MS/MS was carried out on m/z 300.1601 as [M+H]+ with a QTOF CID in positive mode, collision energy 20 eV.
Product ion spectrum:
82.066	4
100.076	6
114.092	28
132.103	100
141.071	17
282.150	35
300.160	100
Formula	C18H21NO3
Smiles	c1cccc2ccc(CC(=O)N3CC(OC)CC3CO)cc12
